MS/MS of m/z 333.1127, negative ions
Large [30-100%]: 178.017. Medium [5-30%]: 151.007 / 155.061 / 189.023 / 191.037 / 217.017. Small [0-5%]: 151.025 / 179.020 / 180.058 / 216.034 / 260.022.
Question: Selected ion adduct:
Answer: [M-H]-
Question: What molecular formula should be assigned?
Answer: C16H19ClN4O2
Question: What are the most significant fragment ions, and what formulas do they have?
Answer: 217.017 C11H6ClN2O-; 216.034 C11H7ClN3-; 178.017 C8H5ClN3-
Question: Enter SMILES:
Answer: CCN(CC)C(=O)CCC(=O)Nc1ccc2cc(Cl)cnc2n1
Question: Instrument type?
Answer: Bruker timsTOF Pro 2
Question: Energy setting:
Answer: 40 eV
Question: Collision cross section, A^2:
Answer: 180.2
